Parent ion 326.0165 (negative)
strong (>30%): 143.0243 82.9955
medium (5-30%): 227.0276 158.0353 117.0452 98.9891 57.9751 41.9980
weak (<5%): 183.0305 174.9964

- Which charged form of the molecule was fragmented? [M-H]-
- Neutral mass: 327.0249
- So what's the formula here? C14H9N5OS2
- Note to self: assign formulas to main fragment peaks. 82.9955 C4H3S-, 41.9980 CNO-
- DBE: 13
- 2D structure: c1ccc(C(=O)Nc2ccc(-c3nn4cnnc4s3)cc2)s1
- Instrument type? Orbitrap ID-X
- Which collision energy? NCE 60%
